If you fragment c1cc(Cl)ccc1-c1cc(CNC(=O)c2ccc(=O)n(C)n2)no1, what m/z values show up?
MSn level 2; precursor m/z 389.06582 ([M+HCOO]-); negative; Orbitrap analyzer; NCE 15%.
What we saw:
44.99758 8
178.00511 100
343.05814 33
